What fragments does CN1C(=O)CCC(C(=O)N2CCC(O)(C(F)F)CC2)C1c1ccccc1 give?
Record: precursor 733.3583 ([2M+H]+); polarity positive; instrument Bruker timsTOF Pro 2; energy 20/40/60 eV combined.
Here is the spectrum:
idx,m/z,Height,annotation
1,367.1825,100,C19H25F2N2O3+
2,216.1024,14,C13H14NO2+
3,190.1231,5,C12H16NO+
4,185.0605,14,
5,178.0683,9,C7H10F2NO2+
6,143.0495,2,C10H7O+
7,120.0810,14,C8H10N+
CCS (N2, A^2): 272.4
